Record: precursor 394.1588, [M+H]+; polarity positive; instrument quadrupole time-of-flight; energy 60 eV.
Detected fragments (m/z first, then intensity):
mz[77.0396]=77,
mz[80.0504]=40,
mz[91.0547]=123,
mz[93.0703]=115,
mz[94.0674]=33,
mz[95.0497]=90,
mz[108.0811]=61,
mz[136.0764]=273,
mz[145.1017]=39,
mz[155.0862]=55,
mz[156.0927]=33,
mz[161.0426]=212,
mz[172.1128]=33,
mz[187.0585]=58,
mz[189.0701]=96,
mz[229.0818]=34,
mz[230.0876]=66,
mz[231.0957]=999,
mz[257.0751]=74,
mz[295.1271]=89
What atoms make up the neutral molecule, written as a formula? C22H23N3O2S. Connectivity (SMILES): Cc1sc(NC(=O)C23CC4CC(C(=O)N2)C3C4)nc1-c1ccc2c(c1)CCC2.
